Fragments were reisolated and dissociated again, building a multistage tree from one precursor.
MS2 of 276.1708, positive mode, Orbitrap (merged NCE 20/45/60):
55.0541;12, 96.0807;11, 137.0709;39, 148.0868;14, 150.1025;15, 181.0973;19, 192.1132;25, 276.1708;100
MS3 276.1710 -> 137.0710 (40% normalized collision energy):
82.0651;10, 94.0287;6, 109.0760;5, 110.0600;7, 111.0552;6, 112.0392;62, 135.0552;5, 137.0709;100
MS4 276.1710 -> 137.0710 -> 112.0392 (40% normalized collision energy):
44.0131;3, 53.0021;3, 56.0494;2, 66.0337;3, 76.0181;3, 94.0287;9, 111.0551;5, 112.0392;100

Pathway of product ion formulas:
C15H22N3O2+ -(C8H13NO)-> C7H9N2O+
Q: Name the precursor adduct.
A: [M+H]+
Q: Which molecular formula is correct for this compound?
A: C15H21N3O2
Q: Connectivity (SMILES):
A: CN(C(=O)CC1CC1)c1ccc(N2CCOCC2)nc1
